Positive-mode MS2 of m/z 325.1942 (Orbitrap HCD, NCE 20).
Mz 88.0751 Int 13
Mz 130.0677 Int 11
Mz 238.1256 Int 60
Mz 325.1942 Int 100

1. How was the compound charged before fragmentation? [M+H]+
2. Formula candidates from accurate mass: C17H28N2O2S (-0.7 ppm), C14H29FN2O3S (-4.2 ppm), C18H29O3P (+4.6 ppm); 14 CHNOPSFCl formulas within 5 ppm
3. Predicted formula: C17H28N2O2S
4. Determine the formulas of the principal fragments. 238.1256 C13H20NOS+; 130.0677 C6H12NS+; 88.0751 C4H10NO+
5. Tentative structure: C1COCCN1C1(CNC(=O)C2CC=CCC2)CCSCC1
